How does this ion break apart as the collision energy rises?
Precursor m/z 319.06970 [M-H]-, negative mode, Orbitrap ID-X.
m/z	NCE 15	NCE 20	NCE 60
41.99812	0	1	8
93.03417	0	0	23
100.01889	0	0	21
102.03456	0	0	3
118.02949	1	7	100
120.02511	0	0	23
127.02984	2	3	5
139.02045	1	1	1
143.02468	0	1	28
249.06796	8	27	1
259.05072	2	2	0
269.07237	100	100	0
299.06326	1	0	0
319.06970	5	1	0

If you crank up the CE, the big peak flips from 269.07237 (C15H10FN2O2-) to 118.02949 (C7H4NO-).
Formula	C16H11F3N2O2
Smiles	N#Cc1ccc(CNC(=O)c2ccccc2OC(F)F)c(F)c1
